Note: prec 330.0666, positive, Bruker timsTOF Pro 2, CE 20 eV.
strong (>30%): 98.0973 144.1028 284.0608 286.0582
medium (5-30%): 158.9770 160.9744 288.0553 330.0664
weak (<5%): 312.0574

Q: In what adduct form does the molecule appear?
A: [M+H]+
Q: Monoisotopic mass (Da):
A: 329.0585
Q: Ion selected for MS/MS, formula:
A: C15H18Cl2NO3+
Q: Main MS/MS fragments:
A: 284.0608 C14H16Cl2NO+; 158.9770 C7H5Cl2+; 144.1028 C7H14NO2+; 98.0973 C6H12N+
Q: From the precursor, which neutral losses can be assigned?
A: CH2O2 (formic acid (or H2O + CO)) to 284.0608
Q: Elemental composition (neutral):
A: C15H17Cl2NO3
Q: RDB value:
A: 7
Q: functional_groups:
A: carboxylic acid, amide, benzene ring, aryl chloride
Q: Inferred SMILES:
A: O=C(Cc1c(Cl)cccc1Cl)NC1(C(=O)O)CCCCC1
